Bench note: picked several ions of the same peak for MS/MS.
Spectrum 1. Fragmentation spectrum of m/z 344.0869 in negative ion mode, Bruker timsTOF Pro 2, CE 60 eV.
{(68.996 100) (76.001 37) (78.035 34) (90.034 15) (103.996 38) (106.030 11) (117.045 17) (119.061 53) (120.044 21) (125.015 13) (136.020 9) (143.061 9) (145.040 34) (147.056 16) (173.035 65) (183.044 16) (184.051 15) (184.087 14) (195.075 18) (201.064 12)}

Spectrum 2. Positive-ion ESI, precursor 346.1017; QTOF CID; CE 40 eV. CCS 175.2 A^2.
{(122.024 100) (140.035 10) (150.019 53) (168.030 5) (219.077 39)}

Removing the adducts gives 345.0942 from 344.0869 as [M-H]-; 345.0944 from 346.1017 as [M+H]+.
{"formula": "C14H14F3N3O4", "fragments": "from the [M-H]- precursor, 173.035 C9H5N2O2-; 119.061 C7H7N2-; 103.996 C3F2NO-; 76.001 C2F2N-; 68.996 CF3-", "smiles": "O=C(O)c1ccc(C(=O)N2CCCC2C(=O)NCC(F)(F)F)nc1"}
